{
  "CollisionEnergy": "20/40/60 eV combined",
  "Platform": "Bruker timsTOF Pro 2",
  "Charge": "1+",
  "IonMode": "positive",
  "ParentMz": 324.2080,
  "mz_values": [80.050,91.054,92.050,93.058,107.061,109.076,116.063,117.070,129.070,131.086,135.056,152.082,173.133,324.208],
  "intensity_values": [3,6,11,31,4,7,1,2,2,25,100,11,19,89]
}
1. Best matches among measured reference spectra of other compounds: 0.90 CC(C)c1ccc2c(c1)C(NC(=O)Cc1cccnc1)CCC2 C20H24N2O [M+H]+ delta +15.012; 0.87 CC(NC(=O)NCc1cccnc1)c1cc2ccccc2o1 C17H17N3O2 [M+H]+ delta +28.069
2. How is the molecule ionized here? [M+H]+
3. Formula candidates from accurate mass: C19H30ClNO (-2.7 ppm), C20H25N3O (+3.0 ppm), C16H31ClFNO2 (-6.2 ppm), C15H25F4N3 (+7.0 ppm), C17H29N3OS (-7.5 ppm); 15 CHNOPSFCl formulas within 10 ppm
4. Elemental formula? C20H25N3O
5. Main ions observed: 135.056 C7H7N2O+; 131.086 C10H11+; 93.058 C6H7N+
6. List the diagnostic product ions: 91.054 = benzyl/tropylium
7. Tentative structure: CC(C)c1ccc2c(c1)C(NC(=O)NCc1cccnc1)CCC2
